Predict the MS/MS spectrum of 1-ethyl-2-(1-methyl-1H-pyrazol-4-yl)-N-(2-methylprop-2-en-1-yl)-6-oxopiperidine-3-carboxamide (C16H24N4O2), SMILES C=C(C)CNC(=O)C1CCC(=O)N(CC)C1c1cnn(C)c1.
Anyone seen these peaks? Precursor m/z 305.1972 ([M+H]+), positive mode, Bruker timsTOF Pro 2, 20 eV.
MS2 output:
| m/z | rel. int. |
|---|---|
| 189.0663 | 6 |
| 192.1136 | 9 |
| 206.1293 | 5 |
| 208.1447 | 3 |
| 234.1243 | 100 |
| 260.1395 | 7 |
Collision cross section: 177.2
